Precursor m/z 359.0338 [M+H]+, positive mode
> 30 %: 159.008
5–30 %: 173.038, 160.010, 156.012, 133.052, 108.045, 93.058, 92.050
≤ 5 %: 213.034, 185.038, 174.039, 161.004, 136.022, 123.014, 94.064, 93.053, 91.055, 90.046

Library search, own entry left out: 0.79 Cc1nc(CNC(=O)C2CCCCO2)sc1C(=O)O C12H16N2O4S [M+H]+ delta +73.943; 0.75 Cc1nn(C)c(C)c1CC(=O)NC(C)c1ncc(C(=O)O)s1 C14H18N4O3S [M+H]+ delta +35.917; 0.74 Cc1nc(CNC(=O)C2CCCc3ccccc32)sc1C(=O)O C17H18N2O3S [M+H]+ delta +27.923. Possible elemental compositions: C19H7ClN4O2 (+2.2 ppm), C14H12F2N2O3S2 (+2.2 ppm), C18H7N4O3P (+2.6 ppm), C15H12ClFO7 (+2.7 ppm), C9H11ClN10S2 (-9.2 ppm); 170 CHNOPSFCl formulas within 10 ppm. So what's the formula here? C14H12F2N2O3S2. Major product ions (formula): 173.038 C6H9N2O2S+, 156.012 C6H6NO2S+, 133.052 C8H7NO+, 93.058 C6H7N+, 92.050 C6H6N+. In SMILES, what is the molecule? NS(=O)(=O)c1ccc(NC(=O)CSc2ccc(F)cc2F)cc1. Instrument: Bruker timsTOF Pro 2. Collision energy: 40 eV. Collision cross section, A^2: 183.6.
